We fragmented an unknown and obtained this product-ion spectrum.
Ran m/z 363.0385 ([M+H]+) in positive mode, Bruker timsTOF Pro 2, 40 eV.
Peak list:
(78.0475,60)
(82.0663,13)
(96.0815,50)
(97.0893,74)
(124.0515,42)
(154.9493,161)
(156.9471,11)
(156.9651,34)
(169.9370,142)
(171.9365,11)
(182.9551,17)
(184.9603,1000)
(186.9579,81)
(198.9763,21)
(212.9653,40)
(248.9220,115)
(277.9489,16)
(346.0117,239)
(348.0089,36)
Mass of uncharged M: 362.0300. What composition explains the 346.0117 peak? C13H17BrNO3S+. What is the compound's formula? C13H19BrN2O3S. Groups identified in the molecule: methoxy; primary amine; sulfonamide; benzene ring; piperidine; aryl bromide. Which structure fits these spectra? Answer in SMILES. COc1ccc(Br)c(S(=O)(=O)N2CCC(CN)CC2)c1.
